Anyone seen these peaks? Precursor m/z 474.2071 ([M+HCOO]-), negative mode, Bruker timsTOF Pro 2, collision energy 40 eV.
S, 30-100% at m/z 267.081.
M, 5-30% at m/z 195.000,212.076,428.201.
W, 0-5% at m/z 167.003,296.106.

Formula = C23H31N3O3S
Precursor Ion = C24H32N3O5S-
Fragments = 428.201 C23H30N3O3S-; 296.106 C13H18N3O3S-; 267.081 C12H15N2O3S-; 212.076 C10H14NO2S-; 195.000 C8H5NO3S-
Smiles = CC(C)N(C)S(=O)(=O)c1ccc(CNC(=O)N2CC(C)(C)C2c2ccccc2)cc1
Name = 3,3-dimethyl-N-({4-[methyl(propan-2-yl)sulfamoyl]phenyl}methyl)-2-phenylazetidine-1-carboxamide
